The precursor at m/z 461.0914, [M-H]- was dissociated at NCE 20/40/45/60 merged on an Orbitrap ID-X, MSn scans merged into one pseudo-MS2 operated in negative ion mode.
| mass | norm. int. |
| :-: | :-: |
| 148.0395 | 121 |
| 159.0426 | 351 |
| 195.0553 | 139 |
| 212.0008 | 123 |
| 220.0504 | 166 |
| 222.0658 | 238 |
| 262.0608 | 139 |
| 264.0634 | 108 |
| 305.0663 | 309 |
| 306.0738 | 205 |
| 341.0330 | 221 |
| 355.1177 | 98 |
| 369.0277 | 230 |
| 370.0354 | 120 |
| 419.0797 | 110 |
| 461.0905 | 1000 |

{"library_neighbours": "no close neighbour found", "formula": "C23H18N4O5S", "smiles": "C(c1ccccc1)n1cnc2ccc(NS(=O)(=O)c3ccc4c(c3)NC(=O)CO4)cc2c1=O"}
